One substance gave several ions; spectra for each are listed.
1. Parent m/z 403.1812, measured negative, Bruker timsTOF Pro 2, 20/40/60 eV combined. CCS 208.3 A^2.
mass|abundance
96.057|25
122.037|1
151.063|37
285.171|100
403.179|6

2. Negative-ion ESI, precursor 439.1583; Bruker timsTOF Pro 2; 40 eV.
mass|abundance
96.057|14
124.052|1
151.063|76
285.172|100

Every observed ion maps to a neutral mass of 404.1885 from 403.1812 as [M-H]-, 404.1889 from 439.1583 as [M+Cl]-.
Which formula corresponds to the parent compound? C20H28N4O3S
Top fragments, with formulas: from the [M-H]- precursor, 285.171 C16H21N4O-; 151.063 C6H7N4O-; 96.057 C4H6N3-
Structural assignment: Cc1cccc(C(C)(C)NCC(=O)Nc2cc(C)nn2C2CCS(=O)(=O)C2)c1
